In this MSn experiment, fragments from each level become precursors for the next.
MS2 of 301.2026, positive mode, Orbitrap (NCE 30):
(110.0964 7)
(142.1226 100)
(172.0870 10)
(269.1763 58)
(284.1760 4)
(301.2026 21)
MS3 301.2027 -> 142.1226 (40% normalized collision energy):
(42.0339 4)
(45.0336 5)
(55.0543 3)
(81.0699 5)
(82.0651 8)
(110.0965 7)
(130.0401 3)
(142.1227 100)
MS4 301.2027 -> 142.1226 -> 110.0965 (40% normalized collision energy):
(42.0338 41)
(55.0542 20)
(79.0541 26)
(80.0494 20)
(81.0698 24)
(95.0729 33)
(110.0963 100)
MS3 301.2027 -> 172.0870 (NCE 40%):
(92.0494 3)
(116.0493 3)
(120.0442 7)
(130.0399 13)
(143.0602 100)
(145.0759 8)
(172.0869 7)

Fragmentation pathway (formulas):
C17H25N4O+ -(C9H9N3)-> C8H16NO+ -(CH4O)-> C7H12N+
C17H25N4O+ -(C7H15NO)-> C10H10N3+
Precursor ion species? [M+H]+. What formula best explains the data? C17H24N4O. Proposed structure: COCC1(CNc2nc3ccccc3nc2C)CCNCC1.
